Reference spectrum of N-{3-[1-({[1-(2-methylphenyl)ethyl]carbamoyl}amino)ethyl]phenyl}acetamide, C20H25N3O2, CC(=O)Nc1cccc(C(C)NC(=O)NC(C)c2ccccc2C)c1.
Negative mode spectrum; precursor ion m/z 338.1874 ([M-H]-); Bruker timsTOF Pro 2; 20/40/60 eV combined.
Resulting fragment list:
ions = [
    (338.1852, 63.2, "C20H24N3O2-"),
    (296.1846, 12.2),
    (203.0847, 25.4),
    (203.0819, 24.5, "C11H11N2O2-"),
    (177.1032, 100.0, "C10H13N2O-"),
    (160.0780, 30.6, "C10H10NO-"),
    (118.0658, 31.6, "C8H8N-"),
    (92.0492, 10.7, "C6H6N-")
]
CCS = 183.4
